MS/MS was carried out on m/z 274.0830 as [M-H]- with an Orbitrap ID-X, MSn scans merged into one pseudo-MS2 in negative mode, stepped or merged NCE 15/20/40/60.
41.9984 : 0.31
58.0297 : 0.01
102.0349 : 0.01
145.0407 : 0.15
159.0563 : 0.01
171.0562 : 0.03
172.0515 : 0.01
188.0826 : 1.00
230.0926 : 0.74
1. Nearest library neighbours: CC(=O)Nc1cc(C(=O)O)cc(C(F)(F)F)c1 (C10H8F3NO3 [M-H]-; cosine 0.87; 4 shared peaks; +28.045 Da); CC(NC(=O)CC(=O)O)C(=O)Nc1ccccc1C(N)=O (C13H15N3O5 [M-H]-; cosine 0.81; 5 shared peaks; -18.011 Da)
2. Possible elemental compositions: C13H13N3O4 (-1.2 ppm), C9H17F3NO3P (+1.7 ppm), C8H14ClN7O2 (+1.9 ppm); 11 CHNOPSFCl formulas within 5 ppm
3. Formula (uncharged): C13H13N3O4
4. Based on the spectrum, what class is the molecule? Diazanaphthalenes / Benzodiazines
5. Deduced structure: CC(NC(=O)CC(=O)O)c1nc(=O)c2ccccc2[nH]1
